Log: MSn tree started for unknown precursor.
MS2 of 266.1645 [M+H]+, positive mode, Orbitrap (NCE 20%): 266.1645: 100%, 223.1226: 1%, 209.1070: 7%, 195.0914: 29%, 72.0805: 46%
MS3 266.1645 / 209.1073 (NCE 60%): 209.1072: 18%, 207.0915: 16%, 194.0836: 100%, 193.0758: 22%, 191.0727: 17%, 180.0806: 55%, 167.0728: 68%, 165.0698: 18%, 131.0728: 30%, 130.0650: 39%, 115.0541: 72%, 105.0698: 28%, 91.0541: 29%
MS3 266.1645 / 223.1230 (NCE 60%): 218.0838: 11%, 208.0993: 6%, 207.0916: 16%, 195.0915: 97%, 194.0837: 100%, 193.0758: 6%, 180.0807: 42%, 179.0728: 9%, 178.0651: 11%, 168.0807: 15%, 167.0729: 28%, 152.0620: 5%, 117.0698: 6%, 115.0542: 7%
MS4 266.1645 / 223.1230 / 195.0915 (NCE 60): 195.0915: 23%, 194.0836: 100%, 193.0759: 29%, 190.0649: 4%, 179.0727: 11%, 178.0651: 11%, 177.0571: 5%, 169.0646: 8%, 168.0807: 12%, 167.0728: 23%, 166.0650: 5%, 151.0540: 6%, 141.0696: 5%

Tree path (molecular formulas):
C17H20N3+, minus C3H7N gives C14H13N2+
C17H20N3+, minus C2H5N gives C15H15N2+, minus C2H4 gives C13H11N2+
Formula	C17H19N3
Class	Organoheterocyclic compounds > Piperazinoazepines
Smiles	CN1CCN2c3ncccc3Cc3ccccc3C2C1
Name	mirtazapine
